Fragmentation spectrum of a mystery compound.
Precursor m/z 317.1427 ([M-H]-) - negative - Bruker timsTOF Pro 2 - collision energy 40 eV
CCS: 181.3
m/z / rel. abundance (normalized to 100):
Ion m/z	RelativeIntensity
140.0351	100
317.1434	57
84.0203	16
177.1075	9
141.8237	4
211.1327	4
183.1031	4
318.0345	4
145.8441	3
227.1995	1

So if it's [M-H]-, the molecule itself is 317.1427 + 1.0073 = 318.1500 Da.
Formula: C16H19FN4O2, +2.4 ppm, RDBE 9 (one of 37 candidates at 10 ppm).
Observed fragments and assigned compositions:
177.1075 C12H14F-, loss of C4H4N4O2
140.0351 C4H4N4O2-, loss of C12H14F
84.0203 C2H2N3O-, loss of C14H16FNO
The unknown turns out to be N-{[1-(3-fluorophenyl)cyclohexyl]methyl}-5-oxo-2,5-dihydro-1H-1,2,4-triazole-3-carboxamide; its formula is C16H19FN4O2 and its SMILES is C1(CNC(=O)c2nc(=O)[nH][nH]2)(c2cccc(F)c2)CCCCC1.
